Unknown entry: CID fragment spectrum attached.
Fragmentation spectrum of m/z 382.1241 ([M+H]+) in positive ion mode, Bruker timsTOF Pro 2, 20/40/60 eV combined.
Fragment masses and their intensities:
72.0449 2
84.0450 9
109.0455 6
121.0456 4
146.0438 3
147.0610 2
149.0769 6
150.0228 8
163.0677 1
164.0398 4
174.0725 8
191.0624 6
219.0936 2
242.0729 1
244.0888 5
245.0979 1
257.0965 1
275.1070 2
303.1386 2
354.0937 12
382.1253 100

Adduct [M+H]+ -> M = 382.1241 - 1.0073 = 381.1168 Da
10 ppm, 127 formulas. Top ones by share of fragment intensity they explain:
C14H21F2N3O5S -0.5 ppm, 98%
C18H16FN7S -1.0 ppm, 100%
C12H15F4N7O3 -1.1 ppm, 100%
C15H14F3N7O2 +1.9 ppm, 98%
C17H20FN3O4S +2.5 ppm, 100%
The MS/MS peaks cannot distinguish C17H20FN3O4S from C18H16FN7S. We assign C17H20FN3O4S (+2.5 ppm error, RDBE 9).
Explaining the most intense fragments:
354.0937 C15H17FN3O4S+, loss of ethylene (C2H4)
191.0624 C10H8FN2O+, loss of C7H13NO3S
150.0228 C4H8NO3S+, loss of C13H13FN2O
149.0769 C10H10F+, loss of C7H11N3O4S
84.0450 C4H6NO+, loss of C13H15FN2O3S
Which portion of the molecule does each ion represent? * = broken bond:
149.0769 *C1(c2cccc(F)c2)CCC1
84.0450 *C1CN(*)CCO1
Which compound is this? 2-{5-[1-(3-fluorophenyl)cyclobutyl]-1,3,4-oxadiazol-2-yl}-4-methanesulfonylmorpholine, C17H20FN3O4S, SMILES CS(=O)(=O)N1CCOC(c2nnc(C3(c4cccc(F)c4)CCC3)o2)C1.
